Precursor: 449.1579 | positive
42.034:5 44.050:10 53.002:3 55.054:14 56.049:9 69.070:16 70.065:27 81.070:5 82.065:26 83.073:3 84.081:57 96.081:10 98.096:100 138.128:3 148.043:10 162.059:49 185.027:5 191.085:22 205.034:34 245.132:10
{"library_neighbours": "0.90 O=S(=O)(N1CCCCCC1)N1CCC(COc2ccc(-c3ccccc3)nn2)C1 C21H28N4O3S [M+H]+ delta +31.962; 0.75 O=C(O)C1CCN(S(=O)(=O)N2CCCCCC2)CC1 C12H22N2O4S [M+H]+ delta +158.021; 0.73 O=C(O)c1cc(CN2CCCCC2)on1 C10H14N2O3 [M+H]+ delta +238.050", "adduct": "[M+H]+", "formula": "C17H23F3N6O3S", "fragments": "205.034 C6H4F3N4O+; 98.096 C6H12N+; 84.081 C5H10N+", "diagnostic_ions": "70.065 = pyrrolinium (proline/pyrrolidine immonium)", "groups": "sulfonamide, pyrrolidine, trifluoromethyl", "smiles": "S(=O)(=O)(N1CCCCCC1)N1CCC(COc2ccc3nnc(C(F)(F)F)n3n2)C1", "instrument": "Orbitrap ID-X", "collision_energy": "60% (normalized)"}
